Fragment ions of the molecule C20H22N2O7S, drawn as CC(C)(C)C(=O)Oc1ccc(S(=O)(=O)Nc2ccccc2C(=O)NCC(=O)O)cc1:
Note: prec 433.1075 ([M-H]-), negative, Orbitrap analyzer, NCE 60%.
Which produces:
Less abundant, 5-30%:
93.034 [C6H5O-] 108.021 149.072 [C8H9N2O-]
Abundant, above 30% of base peak:
101.060 [C5H9O2-] 156.997 [C6H5O3S-] 182.061 183.069 240.090
